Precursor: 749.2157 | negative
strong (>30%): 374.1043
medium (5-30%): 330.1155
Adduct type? [2M-H]-. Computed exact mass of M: 375.1118. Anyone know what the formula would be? C19H18FNO6. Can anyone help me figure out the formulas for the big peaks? 374.1043 C19H17FNO6-. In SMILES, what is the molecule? COc1cc(C(=O)NC(Cc2ccc(F)cc2)C(=O)O)cc2c1OCCO2. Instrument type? Bruker timsTOF Pro 2. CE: 40 eV. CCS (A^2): 261.9.
